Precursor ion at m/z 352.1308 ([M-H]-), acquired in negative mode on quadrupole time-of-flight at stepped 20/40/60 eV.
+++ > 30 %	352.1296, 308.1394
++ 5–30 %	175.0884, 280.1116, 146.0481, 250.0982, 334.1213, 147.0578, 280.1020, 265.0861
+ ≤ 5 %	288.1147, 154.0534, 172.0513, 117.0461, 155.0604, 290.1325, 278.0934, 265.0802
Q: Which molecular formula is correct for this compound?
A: C19H19N3O4
Q: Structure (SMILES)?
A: CN1CCC(=O)Nc2cc(C(=O)NCc3ccc(C(=O)O)cc3)ccc21
